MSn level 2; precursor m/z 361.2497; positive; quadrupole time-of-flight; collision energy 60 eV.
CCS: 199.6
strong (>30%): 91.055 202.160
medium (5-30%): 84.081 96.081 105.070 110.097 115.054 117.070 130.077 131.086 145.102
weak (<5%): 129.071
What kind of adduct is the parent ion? [M+H]+
Formula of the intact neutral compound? C21H32N2O3
Functional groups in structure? carboxylic acid; amide; tertiary amine; benzene ring; piperidine
Predicted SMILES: c1ccccc1CC1CCN(C(C)C(=O)NC(CC(C)C)C(=O)O)CC1
Which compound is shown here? (2S)-2-[2-(4-benzylpiperidin-1-yl)propanamido]-4-methylpentanoic acid
